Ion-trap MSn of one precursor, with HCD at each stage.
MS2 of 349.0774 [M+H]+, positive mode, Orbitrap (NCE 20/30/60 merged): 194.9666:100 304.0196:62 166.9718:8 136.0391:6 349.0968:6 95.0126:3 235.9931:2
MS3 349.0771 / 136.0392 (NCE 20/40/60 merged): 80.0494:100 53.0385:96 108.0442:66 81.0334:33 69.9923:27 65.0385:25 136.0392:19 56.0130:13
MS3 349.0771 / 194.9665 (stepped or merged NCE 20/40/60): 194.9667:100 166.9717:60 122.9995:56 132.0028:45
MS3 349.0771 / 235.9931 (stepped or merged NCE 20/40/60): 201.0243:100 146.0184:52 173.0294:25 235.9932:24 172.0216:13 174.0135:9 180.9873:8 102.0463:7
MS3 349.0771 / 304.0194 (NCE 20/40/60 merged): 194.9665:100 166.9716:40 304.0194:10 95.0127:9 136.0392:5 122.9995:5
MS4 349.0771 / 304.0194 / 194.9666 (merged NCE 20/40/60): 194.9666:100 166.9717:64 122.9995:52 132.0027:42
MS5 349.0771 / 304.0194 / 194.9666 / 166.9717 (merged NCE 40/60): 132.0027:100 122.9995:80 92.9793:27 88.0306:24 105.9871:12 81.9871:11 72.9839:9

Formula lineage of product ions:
C17H18ClN2O2S+, minus C10H12ClNS gives C7H6NO2+
C17H18ClN2O2S+, minus C8H14N2O gives C9H4ClOS+
C17H18ClN2O2S+, minus C6H11NO gives C11H7ClNOS+
C17H18ClN2O2S+, minus C2H7N gives C15H11ClNO2S+, minus C6H7NO gives C9H4ClOS+, minus CO gives C8H4ClS+
{"formula": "C17H17ClN2O2S", "smiles": "CN(C)C(CNC(=O)c1sc2ccccc2c1Cl)c1ccco1"}
